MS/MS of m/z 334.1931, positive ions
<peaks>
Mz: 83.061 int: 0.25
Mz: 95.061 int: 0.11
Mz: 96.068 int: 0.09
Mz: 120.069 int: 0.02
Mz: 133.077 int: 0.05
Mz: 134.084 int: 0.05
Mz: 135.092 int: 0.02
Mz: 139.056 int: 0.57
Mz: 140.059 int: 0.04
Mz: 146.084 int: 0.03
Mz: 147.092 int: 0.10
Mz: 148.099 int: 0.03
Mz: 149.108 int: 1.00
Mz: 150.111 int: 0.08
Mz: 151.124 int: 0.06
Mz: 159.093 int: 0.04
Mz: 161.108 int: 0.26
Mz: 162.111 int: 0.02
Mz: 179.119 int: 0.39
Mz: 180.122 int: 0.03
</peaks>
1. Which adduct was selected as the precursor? [M+H]+
2. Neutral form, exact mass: 333.1853
3. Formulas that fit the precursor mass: C18H24FN3O2 (+1.7 ppm), C17H29ClFNO2 (-3.8 ppm), C13H24F5N3O (+5.6 ppm); 27 CHNOPSFCl formulas within 10 ppm
4. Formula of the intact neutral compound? C18H24FN3O2
5. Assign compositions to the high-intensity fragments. 161.108 C10H13N2+, 149.108 C9H13N2+, 139.056 C8H8FO+, 95.061 C5H7N2+, 83.061 C4H7N2+
6. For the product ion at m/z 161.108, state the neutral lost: C8H12FNO2
7. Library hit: [(3-fluoro-4-methoxyphenyl)methyl][(1-methyl-1H-imidazol-2-yl)(oxan-4-yl)methyl]amine
8. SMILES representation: COc1ccc(CNC(c2nccn2C)C2CCOCC2)cc1F
9. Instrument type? Bruker timsTOF Pro 2
10. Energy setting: 40 eV
11. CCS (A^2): 176.2
